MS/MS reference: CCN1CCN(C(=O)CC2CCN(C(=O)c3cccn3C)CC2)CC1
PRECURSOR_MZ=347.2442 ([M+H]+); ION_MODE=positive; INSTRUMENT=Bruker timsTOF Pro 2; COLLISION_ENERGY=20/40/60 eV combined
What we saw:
80.0508 : 6
108.0454 : 98
113.1083 : 3
115.1240 : 19
141.1031 : 3
222.1975 : 6
223.1452 : 4
266.1876 : 100
347.2456 : 54
CCS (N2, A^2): 177.2
